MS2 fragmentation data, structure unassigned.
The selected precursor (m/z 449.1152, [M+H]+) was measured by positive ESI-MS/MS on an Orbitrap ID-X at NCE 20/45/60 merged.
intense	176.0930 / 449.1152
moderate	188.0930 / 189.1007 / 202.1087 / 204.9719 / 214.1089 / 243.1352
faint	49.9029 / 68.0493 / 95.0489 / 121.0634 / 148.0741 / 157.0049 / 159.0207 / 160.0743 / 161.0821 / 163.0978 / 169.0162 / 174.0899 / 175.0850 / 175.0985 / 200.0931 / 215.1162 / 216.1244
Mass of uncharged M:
448.1084
Exercise: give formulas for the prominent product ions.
202.1087 C10H12N5+, 188.0930 C9H10N5+, 176.0930 C8H10N5+
Formula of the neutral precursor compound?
C19H21ClN6O3S
Groups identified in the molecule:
methoxy; aniline nitrogen; sulfonamide; benzene ring; piperazine; pyrazole; pyrimidine
Structure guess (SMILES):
COc1ccc(S(=O)(=O)N2CCN(c3cc(-n4cccn4)nc(C)n3)CC2)cc1Cl
